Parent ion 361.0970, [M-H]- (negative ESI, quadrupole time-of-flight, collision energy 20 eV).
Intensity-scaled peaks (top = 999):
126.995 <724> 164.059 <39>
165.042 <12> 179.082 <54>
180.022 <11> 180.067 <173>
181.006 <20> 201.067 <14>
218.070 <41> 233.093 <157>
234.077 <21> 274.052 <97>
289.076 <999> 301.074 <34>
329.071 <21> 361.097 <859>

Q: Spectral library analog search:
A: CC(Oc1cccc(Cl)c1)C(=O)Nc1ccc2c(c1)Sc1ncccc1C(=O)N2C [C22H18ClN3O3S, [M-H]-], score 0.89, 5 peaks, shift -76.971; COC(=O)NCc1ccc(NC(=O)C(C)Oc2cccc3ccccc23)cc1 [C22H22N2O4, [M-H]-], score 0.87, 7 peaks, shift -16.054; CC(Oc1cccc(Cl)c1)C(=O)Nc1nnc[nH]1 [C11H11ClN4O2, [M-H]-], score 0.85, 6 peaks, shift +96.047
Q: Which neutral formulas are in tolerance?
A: C9H12F6N8O (+1.2 ppm), C10H21Cl2FN6O3 (+1.8 ppm), C18H19ClN2O4 (+2.6 ppm); 115 CHNOPSFCl formulas within 10 ppm
Q: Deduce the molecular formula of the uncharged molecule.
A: C18H19ClN2O4
Q: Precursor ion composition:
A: C18H18ClN2O4-
Q: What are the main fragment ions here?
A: 301.074 C16H14ClN2O2-; 289.076 C15H14ClN2O2-; 233.093 C12H13N2O3-; 218.070 C11H10N2O3-; 179.082 C9H11N2O2-; 164.059 C8H8N2O2-; 126.995 C6H4ClO-
Q: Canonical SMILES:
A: COc1ccc(NC(C)=O)cc1NC(=O)C(C)Oc1cccc(Cl)c1
